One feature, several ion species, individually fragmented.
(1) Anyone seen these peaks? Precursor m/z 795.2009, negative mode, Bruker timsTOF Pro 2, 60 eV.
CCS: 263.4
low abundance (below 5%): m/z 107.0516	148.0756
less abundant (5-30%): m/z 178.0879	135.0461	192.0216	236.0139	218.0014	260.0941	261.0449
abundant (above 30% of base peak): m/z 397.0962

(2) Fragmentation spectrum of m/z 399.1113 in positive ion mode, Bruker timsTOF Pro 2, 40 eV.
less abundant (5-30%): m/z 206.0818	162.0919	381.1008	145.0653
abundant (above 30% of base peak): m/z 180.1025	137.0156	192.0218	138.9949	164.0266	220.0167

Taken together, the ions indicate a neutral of 398.1041 from 795.2009 as [2M-H]-, 398.1040 from 399.1113 as [M+H]+.
Formula	C21H19ClN2O4
Fragments	from the [2M-H]- precursor, 397.0962 C21H18ClN2O4-, 218.0014 C11H5ClNO2-, 192.0216 C10H7ClNO-, 178.0879 C10H12NO2-, 135.0461 C8H7O2-
Smiles	O=C(Cc1coc(-c2ccc(Cl)cc2)n1)N1CCOC(c2cccc(O)c2)C1
